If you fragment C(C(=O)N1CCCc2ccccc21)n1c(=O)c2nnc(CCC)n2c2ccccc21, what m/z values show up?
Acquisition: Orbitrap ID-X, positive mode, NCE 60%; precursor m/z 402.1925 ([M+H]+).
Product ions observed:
- intense: 172.0506 241.1085 [C13H13N4O+] 144.0556
- moderate: 118.0651 [C8H8N+] 185.1074
- faint: 162.0662 213.1137 [C12H13N4+] 117.0446 170.0841 146.0965 [C10H12N+] 229.1088 [C12H13N4O+]
